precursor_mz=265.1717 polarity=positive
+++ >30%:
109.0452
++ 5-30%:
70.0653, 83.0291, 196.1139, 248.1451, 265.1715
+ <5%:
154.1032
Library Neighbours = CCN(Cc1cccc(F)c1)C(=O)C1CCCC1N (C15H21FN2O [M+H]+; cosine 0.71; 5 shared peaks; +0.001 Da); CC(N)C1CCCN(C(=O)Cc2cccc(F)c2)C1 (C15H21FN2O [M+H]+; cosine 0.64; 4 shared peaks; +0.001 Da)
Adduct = [M+H]+
Formula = C15H21FN2O
Groups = amide; primary amine; benzene ring; aryl fluoride
Name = 2-(1-aminocyclobutyl)-N-ethyl-N-[(3-fluorophenyl)methyl]acetamide
Smiles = CCN(Cc1cccc(F)c1)C(=O)CC1(N)CCC1
Instrument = Bruker timsTOF Pro 2
Collision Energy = 20/40/60 eV combined
Ccs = 163.5
